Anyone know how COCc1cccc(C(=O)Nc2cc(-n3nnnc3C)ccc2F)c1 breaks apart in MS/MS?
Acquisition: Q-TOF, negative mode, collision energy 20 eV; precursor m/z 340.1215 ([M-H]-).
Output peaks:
Dominant: [276.0783 / 292.1104 / 305.0919 [C16H11N5O2-] / 320.1150 [C17H14N5O2-] / 340.1231 [C17H15FN5O2-]]
Intermediate: [261.0913 / 262.0620 / 312.1168]
Collision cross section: 184.6
